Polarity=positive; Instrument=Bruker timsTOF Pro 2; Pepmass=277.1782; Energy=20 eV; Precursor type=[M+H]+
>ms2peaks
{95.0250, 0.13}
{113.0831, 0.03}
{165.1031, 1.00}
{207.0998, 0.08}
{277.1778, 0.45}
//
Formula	C13H20N6O
Smiles	CCC(CC)n1ccc(C(=O)N(C)Cc2nnc[nH]2)n1
